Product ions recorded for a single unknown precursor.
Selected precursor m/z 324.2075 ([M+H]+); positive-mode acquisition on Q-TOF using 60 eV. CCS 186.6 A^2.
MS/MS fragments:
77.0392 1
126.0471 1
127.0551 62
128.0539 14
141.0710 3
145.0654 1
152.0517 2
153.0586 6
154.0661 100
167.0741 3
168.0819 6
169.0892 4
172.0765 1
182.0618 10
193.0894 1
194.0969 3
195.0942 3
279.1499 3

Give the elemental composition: C20H25N3O
SMILES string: CN(C)CC1CCCCN1C(=O)c1cncc(-c2ccccc2)c1
